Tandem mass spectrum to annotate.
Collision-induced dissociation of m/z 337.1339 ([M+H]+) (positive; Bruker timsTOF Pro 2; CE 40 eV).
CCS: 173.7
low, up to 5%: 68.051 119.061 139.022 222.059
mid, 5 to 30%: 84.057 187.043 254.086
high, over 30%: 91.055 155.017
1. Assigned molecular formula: C15H20N4O3S
2. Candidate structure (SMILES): COC1CC(c2nncn2C)N(S(=O)(=O)c2ccc(C)cc2)C1
